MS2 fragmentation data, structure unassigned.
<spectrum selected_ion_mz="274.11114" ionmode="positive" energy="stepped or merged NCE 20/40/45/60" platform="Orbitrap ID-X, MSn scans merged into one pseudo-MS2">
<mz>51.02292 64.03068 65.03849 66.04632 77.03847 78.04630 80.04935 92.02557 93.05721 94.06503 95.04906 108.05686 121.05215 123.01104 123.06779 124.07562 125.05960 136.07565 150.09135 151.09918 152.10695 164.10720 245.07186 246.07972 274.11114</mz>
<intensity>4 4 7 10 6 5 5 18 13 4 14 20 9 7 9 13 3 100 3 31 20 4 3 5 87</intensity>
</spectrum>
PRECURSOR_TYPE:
[M+H]+
Neutral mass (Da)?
273.1035
Calculated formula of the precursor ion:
C12H20NO4S+
Can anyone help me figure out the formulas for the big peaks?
152.10695 C9H14NO+, 151.09918 C9H13NO+, 136.07565 C8H10NO+, 124.07562 C7H10NO+, 108.05686 C7H8O+, 95.04906 C6H7O+, 93.05721 C6H7N+, 92.02557 C6H4O+
Composition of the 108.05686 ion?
C7H8O+
Single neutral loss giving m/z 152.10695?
C3H6O3S
Formula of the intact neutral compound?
C12H19NO4S
Double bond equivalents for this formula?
4
Which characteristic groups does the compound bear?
methoxy; aniline nitrogen; sulfonic acid; benzene ring
Enter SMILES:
CCN(CCCS(=O)(=O)O)c1cccc(OC)c1
